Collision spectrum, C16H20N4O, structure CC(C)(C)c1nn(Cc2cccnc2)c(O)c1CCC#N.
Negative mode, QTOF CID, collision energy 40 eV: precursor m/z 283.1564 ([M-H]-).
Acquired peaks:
strong (>30%): 151.0878 [C8H11N2O-]
medium (5-30%): 136.0635 [C7H8N2O-] 191.1060 [C10H13N3O-]
Collision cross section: 172.8
